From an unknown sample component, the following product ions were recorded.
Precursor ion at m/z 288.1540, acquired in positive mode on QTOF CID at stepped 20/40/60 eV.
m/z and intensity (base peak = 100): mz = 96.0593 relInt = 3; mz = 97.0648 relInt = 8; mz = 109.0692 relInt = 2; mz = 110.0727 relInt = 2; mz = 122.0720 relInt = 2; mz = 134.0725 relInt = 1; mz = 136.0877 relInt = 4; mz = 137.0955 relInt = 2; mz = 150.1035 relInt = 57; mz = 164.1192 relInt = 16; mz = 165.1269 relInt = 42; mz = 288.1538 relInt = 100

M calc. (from [M+H]+): 288.1540 - 1.0073 = 287.1467 Da
Formula: C16H21N3S, +3.8 ppm, RDBE 8 (one of 18 candidates at 10 ppm).
MS2 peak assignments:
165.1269 C9H15N3+, loss of C7H7S
164.1192 C9H14N3+, loss of C7H8S
150.1035 C8H12N3+, loss of C8H10S
136.0877 C7H10N3+, loss of C9H12S
97.0648 C4H7N3+, loss of C12H15S
These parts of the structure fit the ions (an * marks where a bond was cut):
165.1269 *Cc1nnc2n1CC(C)(C)CC2
164.1192 *Cc1nnc2n1CC(C)(C)CC2
150.1035 *c1nnc2n1CC(C)(C)CC2
Verdict: Cc1ccc(SCc2nnc3n2CC(C)(C)CC3)cc1 (formula C16H21N3S).
